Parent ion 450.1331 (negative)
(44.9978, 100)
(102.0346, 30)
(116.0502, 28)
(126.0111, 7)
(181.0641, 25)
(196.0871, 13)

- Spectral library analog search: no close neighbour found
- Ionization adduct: [M+HCOO]-
- Exact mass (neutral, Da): 405.1356
- MolecularFormula: C22H20ClN5O
- Structural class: Diazinanes / Piperazines
- List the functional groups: lactam; tertiary amine; nitrile; benzene ring; piperazine; imidazole; aryl chloride
- 2D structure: N#Cc1ccc(Cn2cncc2CN2CCN(c3cccc(Cl)c3)C(=O)C2)cc1
- Instrument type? Orbitrap ID-X
- Energy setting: NCE 60
